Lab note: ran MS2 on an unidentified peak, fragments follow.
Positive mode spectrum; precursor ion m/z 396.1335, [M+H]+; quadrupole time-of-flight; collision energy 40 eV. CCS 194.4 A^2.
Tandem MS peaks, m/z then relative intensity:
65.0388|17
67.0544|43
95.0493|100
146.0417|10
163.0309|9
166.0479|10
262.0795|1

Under [M+H]+, neutral M equals 396.1335 - 1.0073 = 395.1262 Da.
Within 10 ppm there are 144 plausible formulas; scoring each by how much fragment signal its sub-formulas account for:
C16H21N5O5S -0.3 ppm, 100%
C12H17F4N9S -0.4 ppm, 100%
C18H18N7O2P +0.7 ppm, 100%
C14H15F2N9O3 -0.9 ppm, 100%
C19H17F4N3O2 +1.4 ppm, 100%
Explained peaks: C19H17F4N3O2 ties C16H21N5O5S. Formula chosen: C19H17F4N3O2 (+1.4 ppm, RDBE 11).
Interpretation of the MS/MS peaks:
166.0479 C6H7F3NO+, loss of C13H11FN2O
146.0417 C6H6F2NO+, loss of C13H12F2N2O
95.0493 C6H7O+, loss of C13H11F4N3O
67.0544 C5H7+, loss of C14H11F4N3O2
65.0388 C5H5+, loss of C14H13F4N3O2
For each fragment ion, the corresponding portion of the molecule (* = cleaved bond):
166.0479 *C(=O)N1CCC(*)(C(F)(F)F)C1
95.0493 *C(=O)C#CC(C)C
67.0544 *C#CC(C)C
65.0388 *C#CC(C)C
Note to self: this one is CC(C)C#CC(=O)N1CCC(c2nc(-c3ccc(F)cc3)no2)(C(F)(F)F)C1, C19H17F4N3O2.
